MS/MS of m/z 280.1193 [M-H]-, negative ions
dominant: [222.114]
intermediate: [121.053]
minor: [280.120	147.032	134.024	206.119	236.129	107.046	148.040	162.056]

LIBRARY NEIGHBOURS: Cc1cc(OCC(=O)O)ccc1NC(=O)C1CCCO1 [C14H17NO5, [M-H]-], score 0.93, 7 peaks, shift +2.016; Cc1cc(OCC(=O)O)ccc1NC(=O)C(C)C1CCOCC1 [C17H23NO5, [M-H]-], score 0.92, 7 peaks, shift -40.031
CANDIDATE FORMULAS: C10H15F4N5 (+0.8 ppm), C14H19NO5 (+0.9 ppm), C12H21F2NO2S (+1.7 ppm), C12H16FN5O2 (-7.9 ppm), C13H20N3O2P (-9.7 ppm); 16 CHNOPSFCl formulas within 10 ppm
FORMULA: C14H19NO5
FRAGMENTS: 222.114 C12H16NO3-, 121.053 C7H7NO-
GROUPS: carboxylic acid; amide; benzene ring
SMILES: O(CC(=O)Nc1ccc(OCC(=O)O)cc1C)C(C)C
INSTRUMENT: Bruker timsTOF Pro 2
COLLISION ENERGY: stepped 20/40/60 eV
CCS: 173.3
